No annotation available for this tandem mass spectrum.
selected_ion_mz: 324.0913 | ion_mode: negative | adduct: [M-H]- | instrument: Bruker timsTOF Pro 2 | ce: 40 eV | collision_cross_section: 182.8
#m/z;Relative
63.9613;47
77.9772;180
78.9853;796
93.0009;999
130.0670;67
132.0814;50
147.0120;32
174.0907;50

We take [M-H]-, so the intact neutral weighs 324.0913 + 1.0073 = 325.0986 Da.
Formula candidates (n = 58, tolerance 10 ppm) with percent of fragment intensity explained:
C15H19NO5S +0.6 ppm, 100%
C13H21F2NO2S2 +1.2 ppm, 98%
C14H17FN3O3P -1.8 ppm, 98%
C9H20N5O4PS +3.7 ppm, 100%
C13H16FN5O2S -7.1 ppm, 100%
Result: C15H19NO5S (+0.6 ppm, RDBE 7). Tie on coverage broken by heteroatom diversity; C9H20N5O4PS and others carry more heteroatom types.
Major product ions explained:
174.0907 C11H12NO-, loss of C4H6O4S
147.0120 C5H7O3S-, loss of C10H11NO2
132.0814 C9H10N-, loss of C6H8O5S
130.0670 C9H8N-, loss of C6H10O5S
93.0009 C2H5O2S-, loss of C13H13NO3
78.9853 CH3O2S-, loss of C14H15NO3
77.9772 CH2O2S-, loss of C14H16NO3
63.9613 O2S-, loss of C15H18NO3
For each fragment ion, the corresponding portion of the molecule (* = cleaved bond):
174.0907 *CC(=O)N1CCc2c(*)cccc2C1
147.0120 *C(=O)CCCS(C)(=O)=O
132.0814 *c1cccc2c1CCN(*)C2
130.0670 *c1cccc2c1CCN(*)C2
Note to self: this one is CS(=O)(=O)CCCC(=O)N1CCc2c(cccc2C(=O)O)C1, C15H19NO5S.
